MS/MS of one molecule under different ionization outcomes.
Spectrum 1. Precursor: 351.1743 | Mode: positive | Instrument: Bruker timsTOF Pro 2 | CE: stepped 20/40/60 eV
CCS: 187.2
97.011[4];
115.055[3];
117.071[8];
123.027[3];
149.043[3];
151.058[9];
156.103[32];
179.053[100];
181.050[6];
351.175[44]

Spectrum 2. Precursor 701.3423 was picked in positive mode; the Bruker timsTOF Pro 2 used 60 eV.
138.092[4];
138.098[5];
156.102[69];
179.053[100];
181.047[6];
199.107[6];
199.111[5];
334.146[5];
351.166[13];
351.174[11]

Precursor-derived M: 350.1670 from 351.1743 as [M+H]+; 350.1675 from 701.3423 as [2M+H]+.
formula: C18H26N2O3S
fragments: from the [M+H]+ precursor, 179.053 C10H11OS+; 156.103 C8H14NO2+; 151.058 C9H11S+; 149.043 C9H9S+; 97.011 C5H5S+
smiles: CC1CCc2c(C(=O)NCC3CCC(C(=O)N(C)C)O3)csc2C1
